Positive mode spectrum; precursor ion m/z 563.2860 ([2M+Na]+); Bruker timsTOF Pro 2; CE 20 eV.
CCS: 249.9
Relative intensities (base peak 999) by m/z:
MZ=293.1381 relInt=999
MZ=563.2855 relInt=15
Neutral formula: C15H18N4O
Identify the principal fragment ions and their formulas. 293.1381 C15H18N4NaO+
